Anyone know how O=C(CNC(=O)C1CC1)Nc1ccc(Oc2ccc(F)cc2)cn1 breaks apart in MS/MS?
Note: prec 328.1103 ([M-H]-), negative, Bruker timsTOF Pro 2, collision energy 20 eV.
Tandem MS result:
strong [>30%]: [203.0625,328.1097]
medium [5-30%]: [124.0401,243.0568]
weak [<5%]: [84.0454,108.0321]
Collision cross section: 188.7
